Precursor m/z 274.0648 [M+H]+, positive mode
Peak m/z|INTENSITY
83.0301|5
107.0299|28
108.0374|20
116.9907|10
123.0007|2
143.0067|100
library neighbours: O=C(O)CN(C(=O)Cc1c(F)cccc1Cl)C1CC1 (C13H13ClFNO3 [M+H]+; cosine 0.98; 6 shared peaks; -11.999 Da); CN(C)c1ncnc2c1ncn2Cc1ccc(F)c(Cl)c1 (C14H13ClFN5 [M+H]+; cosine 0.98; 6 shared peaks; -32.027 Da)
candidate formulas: C7H10F3N3O5 (+1.0 ppm), C12H13ClFNO3 (+2.7 ppm), C8H6F3N7O (-3.9 ppm), C9H11N3O7 (-8.0 ppm), C10H13Cl2N5 (+10.0 ppm); 35 CHNOPSFCl formulas within 10 ppm
formula: C12H13ClFNO3
fragments: 143.0067 C7H5ClF+; 108.0374 C7H5F+; 107.0299 C7H4F+
name: methyl (2S)-2-[2-(2-chloro-4-fluorophenyl)acetamido]propanoate
smiles: COC(=O)C(C)NC(=O)Cc1ccc(F)cc1Cl
instrument: Bruker timsTOF Pro 2
collision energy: 60 eV
ccs: 154.6
